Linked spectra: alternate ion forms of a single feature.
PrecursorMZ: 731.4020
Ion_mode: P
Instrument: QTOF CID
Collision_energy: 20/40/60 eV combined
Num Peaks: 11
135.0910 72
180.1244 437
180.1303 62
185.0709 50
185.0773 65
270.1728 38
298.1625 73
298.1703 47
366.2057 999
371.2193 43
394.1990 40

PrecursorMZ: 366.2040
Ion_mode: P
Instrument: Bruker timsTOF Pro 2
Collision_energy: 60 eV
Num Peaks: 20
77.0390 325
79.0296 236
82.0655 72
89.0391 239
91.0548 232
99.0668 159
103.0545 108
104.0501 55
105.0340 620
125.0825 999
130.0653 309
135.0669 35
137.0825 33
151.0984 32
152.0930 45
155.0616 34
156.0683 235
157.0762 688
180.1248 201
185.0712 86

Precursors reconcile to 365.1974 from 731.4020 as [2M+H]+; 365.1967 from 366.2040 as [M+H]+.
Q: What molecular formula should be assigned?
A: C19H23N7O
Q: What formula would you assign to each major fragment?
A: from the [2M+H]+ precursor, 366.2057 C19H24N7O+, 270.1728 C15H20N5+, 185.0709 C11H9N2O+, 180.1244 C8H14N5+
Q: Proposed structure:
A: Cn1[nH]c(C2CCN(C(=O)c3ccc(Cn4cccn4)cc3)CC2)nc1=N
